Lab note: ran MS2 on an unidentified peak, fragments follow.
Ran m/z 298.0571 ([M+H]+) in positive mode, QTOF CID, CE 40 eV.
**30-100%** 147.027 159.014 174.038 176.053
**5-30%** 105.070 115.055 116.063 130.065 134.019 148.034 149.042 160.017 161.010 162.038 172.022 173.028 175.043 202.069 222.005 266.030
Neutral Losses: CH4O (methanol) to 266.030
Formula: C13H15NO3S2
Smiles: COCCS(=O)(=O)c1nc(-c2ccc(C)cc2)cs1
